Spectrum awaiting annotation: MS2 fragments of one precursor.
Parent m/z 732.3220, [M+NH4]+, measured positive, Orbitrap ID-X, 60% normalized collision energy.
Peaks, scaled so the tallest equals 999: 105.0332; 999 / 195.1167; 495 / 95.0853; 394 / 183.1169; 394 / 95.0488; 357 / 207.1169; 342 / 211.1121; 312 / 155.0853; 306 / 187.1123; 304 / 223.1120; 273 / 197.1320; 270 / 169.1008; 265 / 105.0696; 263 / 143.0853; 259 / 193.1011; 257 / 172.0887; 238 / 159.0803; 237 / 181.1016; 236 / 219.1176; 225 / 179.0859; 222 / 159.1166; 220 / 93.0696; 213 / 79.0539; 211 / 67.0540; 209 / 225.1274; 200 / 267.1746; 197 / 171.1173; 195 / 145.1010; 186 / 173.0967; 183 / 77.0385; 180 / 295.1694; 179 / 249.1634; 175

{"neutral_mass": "714.2888", "precursor_ion": "C37H50NO14+", "fragments": "187.1123 C13H15O+, 172.0887 C12H12O+, 155.0853 C12H11+, 143.0853 C11H11+, 105.0696 C8H9+, 105.0332 C7H5O+, 95.0853 C7H11+, 95.0488 C6H7O+", "diagnostic_ions": "105.0332 = benzoyl", "formula": "C37H46O14", "rdbe": "15", "class": "Organic acids and derivatives > Carboxylic acids and derivatives > Hexacarboxylic acids and derivatives", "np_class": "Terpenoids > Diterpenoids > Segetane diterpenoids", "groups": "ester, ketone, alcohol, benzene ring", "smiles": "O(C(C)=O)C12CC3C(=O)C(C)(C)CC3C(C)(C(OC(C)=O)C3(O)CC(C)C(OC(=O)c4ccccc4)C3C1OC(=O)COC(C)=O)C2OC(C)=O"}
